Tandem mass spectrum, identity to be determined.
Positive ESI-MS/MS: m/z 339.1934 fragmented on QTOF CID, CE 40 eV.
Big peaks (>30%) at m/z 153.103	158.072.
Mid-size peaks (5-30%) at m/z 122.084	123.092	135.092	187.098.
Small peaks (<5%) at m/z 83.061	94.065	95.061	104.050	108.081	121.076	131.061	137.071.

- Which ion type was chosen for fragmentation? [M+H]+
- What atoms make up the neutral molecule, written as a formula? C18H22N6O
- Please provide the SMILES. Cn1nccc1C1OCCC1CNCc1cccc(-n2cncn2)c1
